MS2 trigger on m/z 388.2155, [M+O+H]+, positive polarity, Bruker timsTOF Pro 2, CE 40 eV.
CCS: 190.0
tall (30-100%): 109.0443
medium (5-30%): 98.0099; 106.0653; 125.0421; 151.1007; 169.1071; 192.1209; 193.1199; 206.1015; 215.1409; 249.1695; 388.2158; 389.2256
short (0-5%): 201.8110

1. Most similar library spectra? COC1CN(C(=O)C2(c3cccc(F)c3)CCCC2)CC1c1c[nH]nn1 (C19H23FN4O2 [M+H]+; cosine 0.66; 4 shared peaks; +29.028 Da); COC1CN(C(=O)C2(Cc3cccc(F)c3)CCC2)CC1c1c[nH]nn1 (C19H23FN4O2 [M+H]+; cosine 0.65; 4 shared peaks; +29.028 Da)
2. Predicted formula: C20H26FN5O
3. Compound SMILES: c1cc(F)ccc1CN1CCCCC1C(=O)NCc1nnc2n1CCCC2
